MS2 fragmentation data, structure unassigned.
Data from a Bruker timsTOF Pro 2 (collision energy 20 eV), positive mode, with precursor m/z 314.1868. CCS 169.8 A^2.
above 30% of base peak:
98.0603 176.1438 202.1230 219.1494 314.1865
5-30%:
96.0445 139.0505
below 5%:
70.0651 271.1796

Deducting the [M+H]+ adduct from the precursor gives 314.1868 - 1.0073 = 313.1795 Da.
Formula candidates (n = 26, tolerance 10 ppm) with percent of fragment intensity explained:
C18H23N3O2 +1.6 ppm, 99%
C8H21F2N9O2 +2.9 ppm, 94%
C11H20FN9O +6.5 ppm, 97%
The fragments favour C18H23N3O2 (+1.6 ppm; RDBE 9).
So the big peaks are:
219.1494 C13H19N2O+, loss of C5H5NO
202.1230 C13H16NO+, loss of C5H8N2O
176.1438 C12H18N+, loss of C6H6N2O2
139.0505 C6H7N2O2+, loss of C12H17N
98.0603 C5H8NO+, loss of C13H16N2O
96.0445 C5H6NO+, loss of C13H18N2O
Here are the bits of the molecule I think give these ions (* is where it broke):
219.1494 *NC(=O)N1CCCC1CCc1ccccc1
202.1230 *C(=O)N1CCCC1CCc1ccccc1
176.1438 *N1CCCC1CCc1ccccc1
139.0505 *C(=O)NCc1ncoc1C
Pretty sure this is Cc1ocnc1CNC(=O)N1CCCC1CCc1ccccc1 - formula checks out as C18H23N3O2.
